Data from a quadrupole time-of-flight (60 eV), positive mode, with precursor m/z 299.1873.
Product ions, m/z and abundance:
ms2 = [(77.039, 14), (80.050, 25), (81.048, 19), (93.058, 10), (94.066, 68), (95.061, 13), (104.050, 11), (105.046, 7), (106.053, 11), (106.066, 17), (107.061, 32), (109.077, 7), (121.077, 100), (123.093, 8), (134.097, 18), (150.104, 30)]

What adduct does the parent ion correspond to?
[M+H]+
What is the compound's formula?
C17H22N4O
Assigned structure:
CCN(C(=O)CN1Cc2c[nH]nc2C(C)C1)c1ccccc1
